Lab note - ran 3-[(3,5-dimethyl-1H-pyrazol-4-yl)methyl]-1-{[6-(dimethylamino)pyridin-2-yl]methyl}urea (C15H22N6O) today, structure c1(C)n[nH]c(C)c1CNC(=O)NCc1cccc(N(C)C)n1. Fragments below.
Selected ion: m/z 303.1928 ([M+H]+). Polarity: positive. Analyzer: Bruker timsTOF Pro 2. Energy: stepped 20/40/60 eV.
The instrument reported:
mz=94.066 int=28
mz=106.066 int=27
mz=109.077 int=100
mz=135.092 int=74
mz=152.119 int=57
mz=178.098 int=63
mz=195.125 int=65
mz=303.194 int=15
